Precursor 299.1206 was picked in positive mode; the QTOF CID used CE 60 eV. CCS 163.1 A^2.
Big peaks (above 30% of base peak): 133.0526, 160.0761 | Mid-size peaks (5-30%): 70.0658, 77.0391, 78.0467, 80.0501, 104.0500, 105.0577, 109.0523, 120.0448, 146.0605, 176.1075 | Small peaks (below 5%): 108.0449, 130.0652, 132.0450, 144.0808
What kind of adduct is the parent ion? [M+H]+. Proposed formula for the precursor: C14H17F2N2O3+. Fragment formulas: 176.1075 C11H14NO+, 160.0761 C10H10NO+, 133.0526 C8H7NO+, 120.0448 C7H6NO+, 105.0577 C7H7N+. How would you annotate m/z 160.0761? C10H10NO+. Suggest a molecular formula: C14H16F2N2O3. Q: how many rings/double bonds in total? 7. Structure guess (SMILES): COc1ccccc1N1CCCC(NC(=O)C(F)F)C1=O.
